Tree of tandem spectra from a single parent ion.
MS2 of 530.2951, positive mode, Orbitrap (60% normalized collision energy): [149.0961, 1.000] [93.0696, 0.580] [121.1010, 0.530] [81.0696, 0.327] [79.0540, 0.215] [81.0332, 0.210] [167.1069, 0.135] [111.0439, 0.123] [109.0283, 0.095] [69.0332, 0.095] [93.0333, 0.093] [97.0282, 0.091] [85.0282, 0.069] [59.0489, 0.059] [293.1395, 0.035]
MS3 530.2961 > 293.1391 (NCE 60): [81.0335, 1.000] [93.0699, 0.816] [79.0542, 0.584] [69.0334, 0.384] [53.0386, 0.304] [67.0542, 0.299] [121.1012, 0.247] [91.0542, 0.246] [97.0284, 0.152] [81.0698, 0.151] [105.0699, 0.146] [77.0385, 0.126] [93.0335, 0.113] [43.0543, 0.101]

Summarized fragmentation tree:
C26H44NO10+ -(C10H23NO5)-> C16H21O5+
1. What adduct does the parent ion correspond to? [M+NH4]+
2. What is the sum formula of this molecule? C26H40O10
3. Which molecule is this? Cuniloside B
4. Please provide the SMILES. CC(C)(O)C1CC=C(C(=O)OCC2OC(OC(=O)C3=CCC(C(C)(C)O)CC3)C(O)C(O)C2O)CC1
